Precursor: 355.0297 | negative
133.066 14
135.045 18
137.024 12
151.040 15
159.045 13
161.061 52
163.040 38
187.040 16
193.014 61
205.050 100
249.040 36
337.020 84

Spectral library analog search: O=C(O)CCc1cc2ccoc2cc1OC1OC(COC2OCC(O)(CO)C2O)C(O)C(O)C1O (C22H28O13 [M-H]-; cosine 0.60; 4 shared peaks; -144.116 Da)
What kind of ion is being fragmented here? [M-H]-
Formulas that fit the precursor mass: C14H11F2N2O5P (-1.1 ppm), C13H14Cl2N6S (-2.2 ppm), C14H12O11 (-2.8 ppm), C8H16ClF3N4O2S2 (+4.1 ppm), C12H5FN10OS (+4.8 ppm); 79 CHNOPSFCl formulas within 5 ppm
Molecular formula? C14H12O11
MS2 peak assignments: 337.020 C14H9O10-, 193.014 C9H5O5-, 163.040 C9H7O3-
Compound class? Benzenoids / Benzene and substituted derivatives
Functional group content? carboxylic acid; lactone; phenol; benzene ring
Best-matching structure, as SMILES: O=C(O)CC(C(=O)O)C1c2c(cc(O)c(O)c2O)C(=O)OC1C(=O)O
Known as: (2R)-2-[(3S)-3-carboxy-5,6,7-trihydroxy-1-oxo-3,4-dihydro-1H-2-benzopyran-4-yl]butanedioic acid
Which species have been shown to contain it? Phyllanthus emblica, Terminalia chebula and 1 more
Which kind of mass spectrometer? Orbitrap ID-X, MSn scans merged into one pseudo-MS2
CE: merged NCE 20/30/40/60
